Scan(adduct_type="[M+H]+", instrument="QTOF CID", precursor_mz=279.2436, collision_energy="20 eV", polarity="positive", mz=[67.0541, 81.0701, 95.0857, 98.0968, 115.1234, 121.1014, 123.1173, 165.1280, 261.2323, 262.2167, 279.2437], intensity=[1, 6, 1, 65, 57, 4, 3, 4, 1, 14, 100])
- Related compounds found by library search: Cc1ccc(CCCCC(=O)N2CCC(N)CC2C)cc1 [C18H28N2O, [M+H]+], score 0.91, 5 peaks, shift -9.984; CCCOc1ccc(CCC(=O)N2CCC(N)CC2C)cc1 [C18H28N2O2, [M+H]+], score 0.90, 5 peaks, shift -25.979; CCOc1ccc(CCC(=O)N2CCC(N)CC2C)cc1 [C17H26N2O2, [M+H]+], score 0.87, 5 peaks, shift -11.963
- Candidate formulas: C17H30N2O (+1.8 ppm), C14H31FN2O2 (-2.3 ppm), C10H27FN8 (+7.4 ppm)
- What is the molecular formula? C17H30N2O
- What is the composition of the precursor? C17H31N2O+
- How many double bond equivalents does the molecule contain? 4
- What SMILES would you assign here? CC1CCN(C(=O)CC(C2CCC2)C2CCC2)CC1N
